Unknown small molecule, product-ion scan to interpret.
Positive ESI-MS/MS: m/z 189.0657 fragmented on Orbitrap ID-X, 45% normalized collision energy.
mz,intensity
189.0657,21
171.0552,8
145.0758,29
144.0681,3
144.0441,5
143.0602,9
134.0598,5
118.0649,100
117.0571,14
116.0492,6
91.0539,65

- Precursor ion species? [M+H]+
- Formula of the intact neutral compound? C10H8N2O2
- Output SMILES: O=C(O)c1ccc(-c2cnc[nH]2)cc1
- Name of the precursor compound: 4-(1H-Imidazol-4-yl)benzoic Acid
